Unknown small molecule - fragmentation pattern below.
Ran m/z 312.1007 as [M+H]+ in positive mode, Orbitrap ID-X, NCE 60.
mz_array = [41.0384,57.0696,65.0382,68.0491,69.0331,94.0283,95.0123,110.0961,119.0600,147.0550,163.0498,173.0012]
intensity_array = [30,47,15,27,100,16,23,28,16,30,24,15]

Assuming [M+H]+, subtracting the adduct gives 312.1007 - 1.0073 = 311.0934 Da for the neutral.
Candidates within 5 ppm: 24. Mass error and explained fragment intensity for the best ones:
C13H17N3O4S -1.8 ppm, 100%
C11H11F2N7O2 -2.6 ppm, 96%
C12H15FN5O2P -4.2 ppm, 100%
C13H15ClFN5O -4.8 ppm, 90%
Candidate C13H17N3O4S preferred (-1.8 ppm, RDBE 7); candidates such as C12H15FN5O2P achieve the same coverage only with more heteroatom kinds.
Key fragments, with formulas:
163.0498 C8H7N2O2+, loss of C5H11NO2S
147.0550 C8H7N2O+, loss of C5H11NO3S
69.0331 C4H5O+, loss of C9H13N3O3S
57.0696 C4H9+, loss of C9H9N3O4S; butyl cation
41.0384 C3H5+, loss of C10H13N3O4S
Pretty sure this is 5-(5-CYCLOPROPYL-1,3,4-OXADIAZOL-2-YL)-N-(2-METHYLPROPYL)FURAN-2-SULFONAMIDE, C13H17N3O4S, SMILES C(C)(C)CNS(=O)(=O)c1ccc(-c2nnc(C3CC3)o2)o1.
